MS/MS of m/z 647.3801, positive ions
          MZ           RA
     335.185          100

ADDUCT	[2M+Na]+
FORMULA	C18H24N4O
FRAGMENTS	335.185 C18H24N4NaO+
INSTRUMENT	Bruker timsTOF Pro 2
COLLISION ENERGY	stepped 20/40/60 eV
CCS	269.7
